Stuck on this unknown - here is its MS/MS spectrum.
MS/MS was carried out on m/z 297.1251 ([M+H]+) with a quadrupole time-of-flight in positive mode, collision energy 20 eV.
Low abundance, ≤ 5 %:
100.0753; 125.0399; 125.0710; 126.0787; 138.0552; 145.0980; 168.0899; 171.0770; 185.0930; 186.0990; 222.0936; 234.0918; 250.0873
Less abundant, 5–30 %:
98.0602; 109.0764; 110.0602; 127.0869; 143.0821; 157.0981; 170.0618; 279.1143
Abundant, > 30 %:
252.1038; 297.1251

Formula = C14H17FN2O4
Smiles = NC(=O)C1(O)CCN(C(=O)COc2ccccc2F)CC1
